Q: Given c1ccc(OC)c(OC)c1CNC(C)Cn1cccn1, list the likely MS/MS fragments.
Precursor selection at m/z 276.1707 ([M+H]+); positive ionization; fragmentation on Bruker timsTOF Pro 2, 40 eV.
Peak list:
m/z & RelativeIntensity & Annotation \\
77.0386 & 2 & C6H5+ \\
91.0544 & 22 & C7H7+ \\
116.0496 & 5 & C8H6N+ \\
121.0656 & 2 & C8H9O+ \\
123.0806 & 2 & C8H11O+ \\
135.0446 & 20 & C8H7O2+ \\
136.0525 & 100 &  \\
151.0757 & 4 & C9H11O2+ \\
Collision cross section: 161.5
